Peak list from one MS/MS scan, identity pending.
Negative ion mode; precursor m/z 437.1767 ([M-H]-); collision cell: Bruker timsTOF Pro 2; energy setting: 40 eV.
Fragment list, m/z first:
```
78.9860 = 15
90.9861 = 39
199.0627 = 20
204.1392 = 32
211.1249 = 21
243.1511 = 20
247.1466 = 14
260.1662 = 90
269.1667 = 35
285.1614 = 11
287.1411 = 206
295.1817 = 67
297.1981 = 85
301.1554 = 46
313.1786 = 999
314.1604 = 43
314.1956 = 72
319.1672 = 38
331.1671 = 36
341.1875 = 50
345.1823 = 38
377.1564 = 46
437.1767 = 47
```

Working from [M-H]-: M = 437.1767 + 1.0073 = 438.1840 Da.
A 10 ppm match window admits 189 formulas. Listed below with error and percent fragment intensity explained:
C22H26N6O2S +0.4 ppm, 100%
C20H28FN4O4P +1.7 ppm, 100%
C21H30N2O6S +3.5 ppm, 100%
In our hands C21H30N2O6S and C22H26N6O2S covered the product ions equally; we went with C21H30N2O6S (+3.5 ppm, RDBE 8).
Observed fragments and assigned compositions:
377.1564 C19H25N2O4S-, loss of C2H4O2
345.1823 C19H25N2O4-, loss of C2H4O2S
341.1875 C20H25N2O3-, loss of CH4O3S
319.1672 C17H23N2O4-, loss of C4H6O2S
301.1554 C17H21N2O3-, loss of C4H8O3S
297.1981 C19H25N2O-, loss of C2H4O5S
295.1817 C19H23N2O-, loss of C2H6O5S
287.1411 C16H19N2O3-, loss of C5H10O3S
90.9861 C2H3O2S-, loss of C19H26N2O4
Fragment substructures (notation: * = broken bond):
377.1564 *C1(NC(=O)c2ccc(CN3CC(C)OC(C)C3)cc2)CCS(=O)(=O)CC1
319.1672 *C(*)(NC(=O)c1ccc(CN2CC(C)OC(C)C2)cc1)C(=O)OC
All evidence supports C21H30N2O6S with the connectivity COC(=O)C1(NC(=O)c2ccc(CN3CC(C)OC(C)C3)cc2)CCS(=O)(=O)CC1.
